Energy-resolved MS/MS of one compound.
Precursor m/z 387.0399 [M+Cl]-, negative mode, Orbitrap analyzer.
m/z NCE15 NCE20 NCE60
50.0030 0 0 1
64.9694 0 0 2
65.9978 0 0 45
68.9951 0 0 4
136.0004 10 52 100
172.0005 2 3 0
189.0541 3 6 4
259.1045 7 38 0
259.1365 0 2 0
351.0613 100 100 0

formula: C13H15F3N2O4S
smiles: CC(C)CCNS(=O)(=O)c1ccc(-c2cc(C(F)(F)F)on2)o1
name: N-(3-METHYLBUTYL)-5-[5-(TRIFLUOROMETHYL)-1,2-OXAZOL-3-YL]FURAN-2-SULFONAMIDE
